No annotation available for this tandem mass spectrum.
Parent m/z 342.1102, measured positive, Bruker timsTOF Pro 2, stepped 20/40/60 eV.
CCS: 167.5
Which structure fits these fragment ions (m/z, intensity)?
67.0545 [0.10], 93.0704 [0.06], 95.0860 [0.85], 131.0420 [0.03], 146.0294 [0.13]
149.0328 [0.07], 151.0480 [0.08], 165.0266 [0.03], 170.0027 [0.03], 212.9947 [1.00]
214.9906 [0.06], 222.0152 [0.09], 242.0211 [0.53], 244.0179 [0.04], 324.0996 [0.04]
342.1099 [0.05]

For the [M+H]+ case the neutral comes to 342.1102 - 1.0073 = 341.1029 Da.
Accurate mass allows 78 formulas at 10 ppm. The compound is C12H18F3N3O3S (+2.4 ppm, 4 rings plus double bonds).
Explained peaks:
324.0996 C12H17F3N3O2S+, loss of water (H2O)
242.0211 C6H7F3N3O2S+, loss of C6H12O
212.9947 C5H4F3N2O2S+, loss of C7H15NO
151.0480 C5H6F3N2+, loss of C7H13NO3S
149.0328 C5H4F3N2+, loss of C7H15NO3S
131.0420 C5H5F2N2+, loss of C7H14FNO3S
95.0860 C7H11+, loss of C5H8F3N3O3S
93.0704 C7H9+, loss of C5H10F3N3O3S
67.0545 C5H7+, loss of C7H12F3N3O3S
Pretty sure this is Cn1cc(S(=O)(=O)NCC2CCC(C)(C)O2)c(C(F)(F)F)n1 - formula checks out as C12H18F3N3O3S.
